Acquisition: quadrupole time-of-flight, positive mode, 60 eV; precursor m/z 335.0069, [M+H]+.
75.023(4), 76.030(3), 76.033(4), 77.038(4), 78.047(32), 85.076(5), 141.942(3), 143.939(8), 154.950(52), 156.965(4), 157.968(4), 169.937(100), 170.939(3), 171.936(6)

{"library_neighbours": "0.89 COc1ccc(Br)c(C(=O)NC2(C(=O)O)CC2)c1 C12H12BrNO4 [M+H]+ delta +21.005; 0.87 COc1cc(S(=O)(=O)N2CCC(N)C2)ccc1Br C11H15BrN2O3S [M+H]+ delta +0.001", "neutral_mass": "333.9987", "formula": "C11H15BrN2O3S", "fragments": "169.937 C6H3BrO+, 154.950 C6H4Br+, 78.047 C6H6+", "diagnostic_ions": "77.038 = phenyl", "smiles": "COc1ccc(Br)c(S(=O)(=O)N2CCC(N)C2)c1"}
